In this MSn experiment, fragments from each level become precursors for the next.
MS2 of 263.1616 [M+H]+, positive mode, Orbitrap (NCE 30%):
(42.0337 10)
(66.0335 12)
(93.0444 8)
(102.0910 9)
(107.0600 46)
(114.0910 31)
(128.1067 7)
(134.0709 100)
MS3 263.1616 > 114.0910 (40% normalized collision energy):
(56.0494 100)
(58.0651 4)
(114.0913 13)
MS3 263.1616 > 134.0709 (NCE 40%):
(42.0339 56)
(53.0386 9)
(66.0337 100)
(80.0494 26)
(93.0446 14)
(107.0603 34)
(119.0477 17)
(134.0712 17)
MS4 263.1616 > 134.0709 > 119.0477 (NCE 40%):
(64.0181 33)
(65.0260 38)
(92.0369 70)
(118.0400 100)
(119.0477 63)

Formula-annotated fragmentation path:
C12H19N6O+ -(C6H7N5)-> C6H12NO+
C12H19N6O+ -(C5H11N3O)-> C7H8N3+ -(CH3)-> C6H5N3+
formula	C12H18N6O
smiles	CC1COCCN1Cc1cn(-c2cnn(C)c2)nn1
